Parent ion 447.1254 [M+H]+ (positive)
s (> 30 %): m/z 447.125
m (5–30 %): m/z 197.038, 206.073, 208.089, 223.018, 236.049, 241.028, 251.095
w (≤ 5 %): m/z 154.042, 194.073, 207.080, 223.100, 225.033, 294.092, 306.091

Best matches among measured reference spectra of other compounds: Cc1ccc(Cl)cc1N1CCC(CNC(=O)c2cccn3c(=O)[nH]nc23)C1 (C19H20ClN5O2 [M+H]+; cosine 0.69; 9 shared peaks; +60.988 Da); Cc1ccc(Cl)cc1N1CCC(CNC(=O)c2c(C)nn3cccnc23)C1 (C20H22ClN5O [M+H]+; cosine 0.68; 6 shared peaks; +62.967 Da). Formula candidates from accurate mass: C21H23ClN4O3S (+0.4 ppm), C19H19FN6O4S (+2.0 ppm), C15H18F3N8O3P (-2.3 ppm), C11H15F5N10O4 (-3.7 ppm), C27H24ClO2P (-4.8 ppm); 163 CHNOPSFCl formulas within 5 ppm. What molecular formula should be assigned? C21H23ClN4O3S. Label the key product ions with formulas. 251.095 C13H16ClN2O+, 208.089 C12H15ClN+, 206.073 C12H13ClN+. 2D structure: Cc1ccc(Cl)cc1N1CCC(CNC(=O)c2nc(S(C)(=O)=O)n3ccccc23)C1. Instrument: Orbitrap ID-X. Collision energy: NCE 20%.
